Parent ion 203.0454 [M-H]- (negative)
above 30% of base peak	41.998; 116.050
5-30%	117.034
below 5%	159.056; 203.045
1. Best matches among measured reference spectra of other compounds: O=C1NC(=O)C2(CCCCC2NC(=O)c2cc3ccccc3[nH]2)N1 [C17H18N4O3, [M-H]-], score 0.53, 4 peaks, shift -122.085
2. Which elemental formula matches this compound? C10H8N2O3
3. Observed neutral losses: CO2 (carbon dioxide) to 159.056
4. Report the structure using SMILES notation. O=C(O)C1=NNC(=O)C1c1ccccc1
5. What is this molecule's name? 5-oxo-4-phenyl-4,5-dihydro-1H-pyrazole-3-carboxylic acid
6. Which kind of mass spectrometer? Orbitrap ID-X
7. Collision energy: 20% (normalized)
